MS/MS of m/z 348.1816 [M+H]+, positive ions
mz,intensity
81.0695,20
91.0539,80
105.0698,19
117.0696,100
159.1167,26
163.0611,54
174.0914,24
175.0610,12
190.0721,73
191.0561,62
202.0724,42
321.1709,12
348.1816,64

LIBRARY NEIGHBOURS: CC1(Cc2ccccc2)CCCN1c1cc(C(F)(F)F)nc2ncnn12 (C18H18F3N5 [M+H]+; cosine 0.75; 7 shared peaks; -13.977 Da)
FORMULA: C20H21N5O
FRAGMENTS: 202.0724 C9H8N5O+; 190.0721 C8H8N5O+; 159.1167 C12H15+; 117.0696 C9H9+; 91.0539 C7H7+
SMILES: CC1CCC(c2ccccc2)N(C(=O)c2cccc(-n3cncn3)n2)C1
INSTRUMENT: Orbitrap ID-X
COLLISION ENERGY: 30% (normalized)
